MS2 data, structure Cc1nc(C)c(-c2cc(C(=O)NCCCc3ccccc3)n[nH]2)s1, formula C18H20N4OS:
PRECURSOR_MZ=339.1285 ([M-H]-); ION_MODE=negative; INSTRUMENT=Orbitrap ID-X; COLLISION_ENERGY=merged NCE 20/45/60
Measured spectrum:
339.1297=100
137.0175=50
65.0141=27 C3HN2-
178.0442=13 C8H8N3S-
40.0189=5 C2H2N-
95.9911=4 C4H2NS-
110.0067=3 C5H4NS-
